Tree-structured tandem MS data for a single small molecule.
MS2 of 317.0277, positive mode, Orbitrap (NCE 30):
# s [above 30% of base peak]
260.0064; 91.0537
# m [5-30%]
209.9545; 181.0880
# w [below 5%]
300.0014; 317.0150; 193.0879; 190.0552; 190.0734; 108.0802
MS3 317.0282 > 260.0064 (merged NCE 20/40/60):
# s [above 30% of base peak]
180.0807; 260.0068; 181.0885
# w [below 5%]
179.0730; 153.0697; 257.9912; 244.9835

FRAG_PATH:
C15H14BrN2O+ -(C2H3NO)-> C13H11BrN+
Adduct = [M+H]+
Formula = C15H13BrN2O
Class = Carboxylic acids and derivatives / Amino acids, peptides, and analogues
Smiles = O=C1CNC(c2ccccc2)c2cc(Br)ccc2N1
